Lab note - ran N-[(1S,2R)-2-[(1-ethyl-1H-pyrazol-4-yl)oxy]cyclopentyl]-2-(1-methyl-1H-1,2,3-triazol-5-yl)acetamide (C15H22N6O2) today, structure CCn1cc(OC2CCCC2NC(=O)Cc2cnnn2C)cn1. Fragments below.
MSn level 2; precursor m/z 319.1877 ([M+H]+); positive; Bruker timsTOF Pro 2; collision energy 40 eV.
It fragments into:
m/e, Int., label
68.050, 10, C4H6N+
84.081, 33, C5H10N+
96.045, 23, C5H6NO+
96.082, 25, C6H10N+
97.064, 61, C6H9O+
108.081, 30, C7H10N+
112.064, 28, 
113.071, 100, C5H9N2O+
120.081, 15, 
124.051, 19, C5H6N3O+
141.078, 10, C5H9N4O+
179.118, 15, C10H15N2O+
Collision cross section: 170.4
